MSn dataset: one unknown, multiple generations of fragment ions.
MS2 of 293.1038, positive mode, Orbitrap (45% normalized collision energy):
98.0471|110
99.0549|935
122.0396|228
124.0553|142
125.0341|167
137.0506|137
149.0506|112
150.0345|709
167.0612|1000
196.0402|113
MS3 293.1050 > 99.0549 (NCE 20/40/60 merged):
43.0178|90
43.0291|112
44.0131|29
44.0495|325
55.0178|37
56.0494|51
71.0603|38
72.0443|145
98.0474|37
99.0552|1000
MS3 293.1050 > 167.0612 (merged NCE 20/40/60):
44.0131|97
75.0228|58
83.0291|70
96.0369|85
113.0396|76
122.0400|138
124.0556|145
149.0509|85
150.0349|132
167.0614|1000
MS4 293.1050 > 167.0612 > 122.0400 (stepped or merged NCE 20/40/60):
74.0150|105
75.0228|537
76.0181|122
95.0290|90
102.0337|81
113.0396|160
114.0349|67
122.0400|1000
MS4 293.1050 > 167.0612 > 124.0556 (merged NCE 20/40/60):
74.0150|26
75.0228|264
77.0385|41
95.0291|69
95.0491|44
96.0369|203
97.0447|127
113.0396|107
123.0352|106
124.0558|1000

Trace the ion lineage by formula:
C13H14FN4O3+ -(C9H7FN2O2)-> C4H7N2O+
C13H14FN4O3+ -(C5H6N2O2)-> C8H8FN2O+ -(CH3NO)-> C7H5FN+
C13H14FN4O3+ -(C5H6N2O2)-> C8H8FN2O+ -(CHNO)-> C7H7FN+
Adduct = [M+H]+
Formula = C13H13FN4O3
Smiles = Cc1cc(NC(=O)CNc2ccc(F)c(C(N)=O)c2)no1
